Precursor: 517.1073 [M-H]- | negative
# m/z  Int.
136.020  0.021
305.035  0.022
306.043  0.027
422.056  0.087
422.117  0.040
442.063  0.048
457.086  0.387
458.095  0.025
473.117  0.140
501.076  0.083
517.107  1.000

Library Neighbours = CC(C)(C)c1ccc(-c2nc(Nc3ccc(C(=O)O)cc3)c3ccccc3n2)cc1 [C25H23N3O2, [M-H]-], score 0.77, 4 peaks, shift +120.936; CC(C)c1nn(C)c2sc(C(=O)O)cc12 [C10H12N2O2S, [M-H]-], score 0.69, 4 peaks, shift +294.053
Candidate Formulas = C17H20F2N8O7S (+0.4 ppm), C13H25ClFN10O5PS (+1.1 ppm), C27H20ClFN4O4 (-2.2 ppm); 301 CHNOPSFCl formulas within 5 ppm
Formula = C27H20ClFN4O4
Neutral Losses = CO2 (carbon dioxide) to 473.117
Smiles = c1(C(=O)O)ccc(Nc2ncc3c(n2)-c2ccc(Cl)cc2C(c2c(F)cccc2OC)=NC3)cc1OC
Name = Alisertib
Instrument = Orbitrap ID-X
Collision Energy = stepped or merged NCE 20/45/60
